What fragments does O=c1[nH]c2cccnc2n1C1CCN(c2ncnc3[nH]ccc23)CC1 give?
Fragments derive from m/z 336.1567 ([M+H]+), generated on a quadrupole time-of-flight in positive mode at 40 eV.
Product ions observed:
```text
118.0400 | 4 = C6H4N3+
136.0512 | 9 = C6H6N3O+
147.0671 | 100 = C7H7N4+
173.0827 | 14 = C9H9N4+
174.0665 | 5 = C9H8N3O+
199.0983 | 2 = C11H11N4+
201.1140 | 36 = C11H13N4+
202.1086 | 10
336.1571 | 10 = C17H18N7O+
```
CCS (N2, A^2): 177.9
